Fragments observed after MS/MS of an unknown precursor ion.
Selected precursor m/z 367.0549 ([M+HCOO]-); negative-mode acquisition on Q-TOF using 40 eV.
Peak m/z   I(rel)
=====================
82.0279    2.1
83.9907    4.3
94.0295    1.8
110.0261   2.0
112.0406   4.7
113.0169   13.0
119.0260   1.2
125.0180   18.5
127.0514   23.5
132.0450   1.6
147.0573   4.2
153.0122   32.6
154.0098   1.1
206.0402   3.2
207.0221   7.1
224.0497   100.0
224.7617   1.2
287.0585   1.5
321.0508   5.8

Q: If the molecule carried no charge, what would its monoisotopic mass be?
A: 322.0558
Q: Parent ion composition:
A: C14H15N4O4S2-
Q: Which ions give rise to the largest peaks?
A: 321.0508 C13H13N4O2S2-, 224.0497 C9H10N3O2S-, 153.0122 C6H5N2OS-, 127.0514 C5H7N2O2-, 125.0180 C5H5N2S-, 113.0169 C4H5N2S-, 112.0406 C5H6NO2-, 83.9907 C3H2NS-
Q: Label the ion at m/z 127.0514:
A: C5H7N2O2-
Q: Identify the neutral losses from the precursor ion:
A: CH2O2 (formic acid from the adduct) to 321.0508
Q: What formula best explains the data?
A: C13H14N4O2S2
Q: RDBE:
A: 9
Q: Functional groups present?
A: amide; thiazole
Q: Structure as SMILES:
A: O=C(NCc1cscn1)C1CC1C(=O)NCc1cscn1
